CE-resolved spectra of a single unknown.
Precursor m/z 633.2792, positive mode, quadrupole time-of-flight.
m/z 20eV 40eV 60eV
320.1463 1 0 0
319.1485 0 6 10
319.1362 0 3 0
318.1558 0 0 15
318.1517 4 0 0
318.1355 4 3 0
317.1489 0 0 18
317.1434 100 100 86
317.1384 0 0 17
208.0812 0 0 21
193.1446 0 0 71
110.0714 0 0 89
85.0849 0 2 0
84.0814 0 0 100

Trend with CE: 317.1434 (C16H21N4OS+) dominant early, 84.0814 (C5H10N+) dominant late.
adduct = [2M+H]+
formula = C16H20N4OS
smiles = Cc1ccc(NC2CCN(C(=O)Cc3cccs3)CC2)nn1
